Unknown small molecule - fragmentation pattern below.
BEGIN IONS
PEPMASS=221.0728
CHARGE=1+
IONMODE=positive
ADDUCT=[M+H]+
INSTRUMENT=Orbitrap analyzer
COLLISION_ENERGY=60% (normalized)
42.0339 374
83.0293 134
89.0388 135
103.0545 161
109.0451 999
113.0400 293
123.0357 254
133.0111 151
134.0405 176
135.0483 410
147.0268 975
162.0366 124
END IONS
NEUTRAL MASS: 220.0648
PRECURSOR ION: C11H10FN2O2+
FRAGMENTS: 109.0451 C7H6F+
DIAGNOSTIC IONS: 109.0451 = fluorobenzyl
FORMULA: C11H9FN2O2
RDBE: 8
GROUPS: carboxylic acid; benzene ring; pyrazole; aryl fluoride
SMILES: Cc1nn(-c2cccc(F)c2)cc1C(=O)O
